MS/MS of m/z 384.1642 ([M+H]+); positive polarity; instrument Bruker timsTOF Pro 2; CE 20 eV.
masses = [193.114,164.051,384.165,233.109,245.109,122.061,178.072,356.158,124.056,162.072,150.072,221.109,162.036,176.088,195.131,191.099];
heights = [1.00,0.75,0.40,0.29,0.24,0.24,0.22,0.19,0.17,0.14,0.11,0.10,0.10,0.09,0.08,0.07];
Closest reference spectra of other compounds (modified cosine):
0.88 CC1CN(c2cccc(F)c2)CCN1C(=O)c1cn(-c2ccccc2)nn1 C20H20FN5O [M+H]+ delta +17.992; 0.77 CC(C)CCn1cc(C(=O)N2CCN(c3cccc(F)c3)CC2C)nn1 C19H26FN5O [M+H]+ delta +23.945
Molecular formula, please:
C20H19F2N5O
SMILES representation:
C1CN(C(=O)c2cn(-c3ccc(F)cc3)nn2)C(C)CN1c1ccccc1F
